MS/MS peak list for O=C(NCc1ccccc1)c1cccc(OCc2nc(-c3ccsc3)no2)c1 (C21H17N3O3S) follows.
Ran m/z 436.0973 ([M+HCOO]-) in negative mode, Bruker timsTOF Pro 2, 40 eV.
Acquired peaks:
226.0871 999 C14H12NO2-
265.0743 645
238.0871 97 C15H12NO2-
253.0975 95
224.0717 71 C14H10NO2-
174.0200 56
236.0711 51
281.0251 43
190.0382 42
372.0792 38 C21H14N3O2S-
281.0924 37
93.0334 37 C6H5O-
146.0243 31
251.0827 30
